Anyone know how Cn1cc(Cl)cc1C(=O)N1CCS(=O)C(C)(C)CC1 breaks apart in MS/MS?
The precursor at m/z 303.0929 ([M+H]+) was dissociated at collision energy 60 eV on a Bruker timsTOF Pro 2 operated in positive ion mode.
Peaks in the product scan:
72.984 6
78.034 30 C5H4N+
87.000 43
88.022 9 C3H6NS+
91.055 2
100.980 3
111.995 4 C5H3ClN+
114.011 48 C5H5ClN+
128.026 3
142.006 100 C6H5ClNO+
Ion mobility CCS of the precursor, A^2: 164.6
